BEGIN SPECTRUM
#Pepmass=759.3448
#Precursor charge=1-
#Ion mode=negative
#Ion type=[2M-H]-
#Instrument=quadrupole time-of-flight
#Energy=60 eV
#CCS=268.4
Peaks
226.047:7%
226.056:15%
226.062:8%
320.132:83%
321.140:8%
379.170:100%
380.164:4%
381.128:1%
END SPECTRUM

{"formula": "C19H28N2O4S"}
